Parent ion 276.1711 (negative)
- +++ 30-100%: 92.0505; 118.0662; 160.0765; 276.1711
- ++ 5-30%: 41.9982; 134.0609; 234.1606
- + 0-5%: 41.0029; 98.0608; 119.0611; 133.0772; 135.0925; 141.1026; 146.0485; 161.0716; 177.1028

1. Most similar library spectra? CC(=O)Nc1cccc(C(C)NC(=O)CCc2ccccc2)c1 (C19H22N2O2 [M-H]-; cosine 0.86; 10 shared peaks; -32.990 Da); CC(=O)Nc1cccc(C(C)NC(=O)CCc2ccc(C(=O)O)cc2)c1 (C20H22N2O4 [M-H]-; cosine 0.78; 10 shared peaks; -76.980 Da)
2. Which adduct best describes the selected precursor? [M-H]-
3. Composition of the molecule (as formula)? C15H23N3O2
4. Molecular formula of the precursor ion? C15H22N3O2-
5. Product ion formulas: 234.1606 C13H20N3O-, 160.0765 C10H10NO-, 134.0609 C8H8NO-, 118.0662 C8H8N-, 92.0505 C6H6N-
6. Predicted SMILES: CNCCCC(=O)NC(C)c1cccc(NC(C)=O)c1
7. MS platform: Orbitrap ID-X, MSn scans merged into one pseudo-MS2
8. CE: merged NCE 20/40/45/60
